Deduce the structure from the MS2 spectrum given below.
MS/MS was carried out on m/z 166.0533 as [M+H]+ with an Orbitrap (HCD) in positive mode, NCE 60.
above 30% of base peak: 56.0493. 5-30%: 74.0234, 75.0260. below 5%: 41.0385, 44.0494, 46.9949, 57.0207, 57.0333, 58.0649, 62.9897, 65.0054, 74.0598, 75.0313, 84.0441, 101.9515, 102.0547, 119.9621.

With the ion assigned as [M+H]+, the free molecule has mass 166.0533 - 1.0073 = 165.0460.
Just C5H11NO3S matches inside 5 ppm; mass error +0.4 ppm, RDBE 1.
So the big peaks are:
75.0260 C3H7S+, loss of C2H5NO3
74.0234 C2H4NO2+, loss of C3H8OS
65.0054 CH5OS+, loss of C4H7NO2
56.0493 C3H6N+, loss of C2H6O3S
46.9949 CH3S+, loss of C4H9NO3
With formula C5H11NO3S, the structure that explains the spectrum is C[S+]([O-])CCC(N)C(=O)O.
What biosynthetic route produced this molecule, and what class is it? Amino acids and Peptides; Small peptides; Aminoacids
